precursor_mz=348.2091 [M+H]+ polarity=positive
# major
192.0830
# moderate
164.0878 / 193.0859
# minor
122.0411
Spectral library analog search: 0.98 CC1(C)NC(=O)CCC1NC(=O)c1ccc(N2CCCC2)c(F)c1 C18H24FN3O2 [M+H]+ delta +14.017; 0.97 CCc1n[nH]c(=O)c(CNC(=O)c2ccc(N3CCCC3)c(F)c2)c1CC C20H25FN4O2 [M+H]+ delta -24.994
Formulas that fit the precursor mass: C19H26FN3O2 (+2.6 ppm), C17H34NO2PS (-8.5 ppm), C18H34ClNOS (-9.0 ppm); 28 CHNOPSFCl formulas within 10 ppm
Assigned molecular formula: C19H26FN3O2
Q: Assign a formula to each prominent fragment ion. 192.0830 C11H11FNO+, 164.0878 C10H11FN+, 122.0411 C7H5FN+
Structural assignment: C1CC(NC(=O)CC)CN(C(=O)c2ccc(N3CCCC3)c(F)c2)C1
MS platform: Bruker timsTOF Pro 2
Energy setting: stepped 20/40/60 eV
CCS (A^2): 187.1
